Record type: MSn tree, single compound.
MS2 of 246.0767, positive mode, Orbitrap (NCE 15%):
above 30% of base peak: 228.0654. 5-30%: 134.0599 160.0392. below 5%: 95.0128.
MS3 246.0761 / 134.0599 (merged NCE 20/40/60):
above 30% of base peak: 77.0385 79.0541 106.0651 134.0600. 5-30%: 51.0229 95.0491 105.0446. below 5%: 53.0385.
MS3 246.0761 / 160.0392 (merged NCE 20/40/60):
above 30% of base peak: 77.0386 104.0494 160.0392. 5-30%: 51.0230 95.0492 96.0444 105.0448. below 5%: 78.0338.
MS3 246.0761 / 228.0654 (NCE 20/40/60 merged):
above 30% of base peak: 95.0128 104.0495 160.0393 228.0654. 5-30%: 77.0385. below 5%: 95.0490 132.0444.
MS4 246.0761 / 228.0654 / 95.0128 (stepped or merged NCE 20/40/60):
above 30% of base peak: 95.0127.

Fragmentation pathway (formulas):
C13H12NO4+, minus C5H4O3 gives C8H8NO+
C13H12NO4+, minus C4H6O2 gives C9H6NO2+
C13H12NO4+, minus H2O gives C13H10NO3+, minus C8H7NO gives C5H3O2+
Ionized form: [M+H]+
What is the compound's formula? C13H11NO4
Report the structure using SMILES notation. Cc1cccc(C(=O)O)c1NC(=O)c1ccco1
